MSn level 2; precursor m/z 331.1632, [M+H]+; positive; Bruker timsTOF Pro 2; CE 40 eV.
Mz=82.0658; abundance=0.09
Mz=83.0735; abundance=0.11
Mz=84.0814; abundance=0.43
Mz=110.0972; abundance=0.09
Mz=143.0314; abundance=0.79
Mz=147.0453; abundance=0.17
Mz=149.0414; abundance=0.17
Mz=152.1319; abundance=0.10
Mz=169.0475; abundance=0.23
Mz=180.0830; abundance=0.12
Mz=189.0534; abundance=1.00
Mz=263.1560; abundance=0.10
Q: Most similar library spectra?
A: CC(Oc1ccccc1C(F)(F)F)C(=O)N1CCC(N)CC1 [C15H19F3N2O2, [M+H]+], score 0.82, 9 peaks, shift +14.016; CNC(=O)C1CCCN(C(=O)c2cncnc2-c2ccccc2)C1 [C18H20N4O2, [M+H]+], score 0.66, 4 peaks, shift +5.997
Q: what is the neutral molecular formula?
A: C16H21F3N2O2
Q: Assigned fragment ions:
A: 189.0534 C9H8F3O+, 147.0453 C9H7O2+, 84.0814 C5H10N+
Q: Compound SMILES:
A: CNC1CCN(C(=O)C(C)Oc2ccccc2C(F)(F)F)CC1
